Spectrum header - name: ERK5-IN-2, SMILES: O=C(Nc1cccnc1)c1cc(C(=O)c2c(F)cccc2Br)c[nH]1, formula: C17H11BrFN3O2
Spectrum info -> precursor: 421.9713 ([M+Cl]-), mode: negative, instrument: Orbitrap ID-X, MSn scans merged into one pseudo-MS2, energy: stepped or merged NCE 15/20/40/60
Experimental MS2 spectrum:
mz,intensity,formula
385.993,100,C17H10BrFN3O2-
78.919,61,Br-
245.955,20,C11H5BrNO-
186.036,12,C11H5FNO-
41.998,3,CNO-
306.067,2,C17H9FN3O2-
